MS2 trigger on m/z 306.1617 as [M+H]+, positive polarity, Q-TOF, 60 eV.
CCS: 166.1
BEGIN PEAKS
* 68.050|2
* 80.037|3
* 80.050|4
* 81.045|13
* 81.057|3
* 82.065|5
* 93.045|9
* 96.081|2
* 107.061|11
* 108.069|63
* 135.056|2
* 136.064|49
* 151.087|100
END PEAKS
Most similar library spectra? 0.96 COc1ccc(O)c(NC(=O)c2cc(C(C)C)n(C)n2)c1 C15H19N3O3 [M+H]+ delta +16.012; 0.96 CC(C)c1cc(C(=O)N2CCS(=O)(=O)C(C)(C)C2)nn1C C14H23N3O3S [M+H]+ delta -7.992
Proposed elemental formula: C16H20FN3O2
Structural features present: amide, methoxy, benzene ring, pyrazole, aryl fluoride
Structure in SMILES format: COc1cc(F)ccc1N(C)C(=O)c1cc(C(C)C)n(C)n1
